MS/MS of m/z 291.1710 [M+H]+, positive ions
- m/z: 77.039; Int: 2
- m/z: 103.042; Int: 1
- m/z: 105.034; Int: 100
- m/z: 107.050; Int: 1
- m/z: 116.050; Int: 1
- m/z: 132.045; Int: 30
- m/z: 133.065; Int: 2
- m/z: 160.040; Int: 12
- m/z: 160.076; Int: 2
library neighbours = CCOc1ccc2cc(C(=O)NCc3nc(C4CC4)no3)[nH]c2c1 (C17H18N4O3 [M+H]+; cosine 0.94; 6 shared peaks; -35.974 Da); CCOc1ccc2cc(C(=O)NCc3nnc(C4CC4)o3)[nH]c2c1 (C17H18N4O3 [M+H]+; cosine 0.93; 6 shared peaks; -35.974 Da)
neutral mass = 290.1630
formula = C16H22N2O3
fragments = 160.040 C9H6NO2+, 132.045 C8H6NO+
diagnostic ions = 77.039 = phenyl
rdbe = 7
smiles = CCCN(CCO)C(=O)c1cc2ccc(OCC)cc2[nH]1
instrument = Bruker timsTOF Pro 2
collision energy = 60 eV
ccs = 172.8
